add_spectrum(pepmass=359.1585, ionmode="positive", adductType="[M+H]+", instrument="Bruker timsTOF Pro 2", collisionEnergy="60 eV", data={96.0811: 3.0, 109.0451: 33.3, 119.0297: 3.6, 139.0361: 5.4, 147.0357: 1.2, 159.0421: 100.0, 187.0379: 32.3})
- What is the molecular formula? C17H21F3N2O3
- What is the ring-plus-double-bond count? 7
- Which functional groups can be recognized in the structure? amide; alcohol; benzene ring; piperidine; trifluoromethyl
- Connectivity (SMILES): CNC(=O)CC1(O)CCCN(C(=O)c2ccc(C(F)(F)F)cc2C)C1
- State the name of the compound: 2-{3-hydroxy-1-[2-methyl-4-(trifluoromethyl)benzoyl]piperidin-3-yl}-N-methylacetamide
